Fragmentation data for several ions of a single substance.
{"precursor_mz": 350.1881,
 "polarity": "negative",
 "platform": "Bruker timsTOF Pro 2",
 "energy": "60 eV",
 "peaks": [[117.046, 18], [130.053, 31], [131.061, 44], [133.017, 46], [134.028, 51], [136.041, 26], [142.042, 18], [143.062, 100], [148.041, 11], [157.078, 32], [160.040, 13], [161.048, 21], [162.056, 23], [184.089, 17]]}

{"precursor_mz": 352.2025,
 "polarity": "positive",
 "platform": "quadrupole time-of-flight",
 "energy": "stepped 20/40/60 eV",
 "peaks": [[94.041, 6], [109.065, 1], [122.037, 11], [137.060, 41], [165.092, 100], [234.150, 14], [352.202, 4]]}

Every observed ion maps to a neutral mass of 351.1954 from 350.1881 as [M-H]-, 351.1952 from 352.2025 as [M+H]+.
1. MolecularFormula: C21H25N3O2
2. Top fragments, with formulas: from the [M+H]+ precursor, 234.150 C14H20NO2+; 165.092 C10H13O2+; 137.060 C8H9O2+
3. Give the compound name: 2-{1-[(3-ethoxy-4-methoxyphenyl)methyl]pyrrolidin-2-yl}-1H-1,3-benzodiazole
4. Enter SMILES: CCOc1cc(CN2CCCC2c2nc3ccccc3[nH]2)ccc1OC
